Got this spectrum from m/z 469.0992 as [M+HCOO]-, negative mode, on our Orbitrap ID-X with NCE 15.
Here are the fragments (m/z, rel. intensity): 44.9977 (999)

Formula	C20H19ClF2N2O4
Smiles	O=C(c1ccccc1OC(F)F)N1CCN(C(=O)C(O)c2ccccc2Cl)CC1
